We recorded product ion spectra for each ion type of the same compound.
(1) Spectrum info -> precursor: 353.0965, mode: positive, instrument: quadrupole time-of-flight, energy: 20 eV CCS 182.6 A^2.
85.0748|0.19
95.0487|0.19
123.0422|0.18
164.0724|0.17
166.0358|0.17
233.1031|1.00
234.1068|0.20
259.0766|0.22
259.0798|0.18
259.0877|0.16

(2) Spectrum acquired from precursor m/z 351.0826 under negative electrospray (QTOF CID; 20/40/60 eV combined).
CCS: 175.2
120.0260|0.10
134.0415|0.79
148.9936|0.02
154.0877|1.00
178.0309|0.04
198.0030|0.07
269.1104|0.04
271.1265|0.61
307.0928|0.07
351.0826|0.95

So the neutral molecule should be 352.0892 from 353.0965 as [M+H]+; 352.0899 from 351.0826 as [M-H]-.
1. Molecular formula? C16H17FN2O4S
2. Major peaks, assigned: from the [M+H]+ precursor, 123.0422 C7H7O2+, 95.0487 C6H7O+
3. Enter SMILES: N#Cc1cc(F)ccc1CS(=O)(=O)N1CC2CCCC2C1C(=O)O
